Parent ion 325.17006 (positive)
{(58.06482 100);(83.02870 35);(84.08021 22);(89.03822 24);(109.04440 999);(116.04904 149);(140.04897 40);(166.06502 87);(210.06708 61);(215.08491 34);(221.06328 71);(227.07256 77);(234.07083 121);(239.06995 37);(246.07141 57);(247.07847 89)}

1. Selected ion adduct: [M+H]+
2. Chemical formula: C20H21FN2O
3. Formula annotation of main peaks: 234.07083 C16H9FN+, 116.04904 C8H6N+, 109.04440 C7H6F+
4. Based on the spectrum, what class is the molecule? Benzene and substituted derivatives / Phenylbutylamines
5. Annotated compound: Escitalopram
6. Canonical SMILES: CN(C)CCCC1(c2ccc(F)cc2)OCc2cc(C#N)ccc21
7. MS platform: Orbitrap ID-X
8. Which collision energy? 60% (normalized)
